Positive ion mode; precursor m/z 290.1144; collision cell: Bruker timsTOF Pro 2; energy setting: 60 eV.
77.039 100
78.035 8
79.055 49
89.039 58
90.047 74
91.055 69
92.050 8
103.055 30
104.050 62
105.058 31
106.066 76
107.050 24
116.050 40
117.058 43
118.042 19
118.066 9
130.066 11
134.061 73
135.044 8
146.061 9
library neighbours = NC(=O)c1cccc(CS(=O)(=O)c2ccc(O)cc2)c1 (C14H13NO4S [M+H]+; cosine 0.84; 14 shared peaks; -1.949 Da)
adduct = [M+H]+
formula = C14H15N3O4
precursor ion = C14H16N3O4+
smiles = Cc1cc(OCC(=O)NCc2cccc(C(N)=O)c2)no1
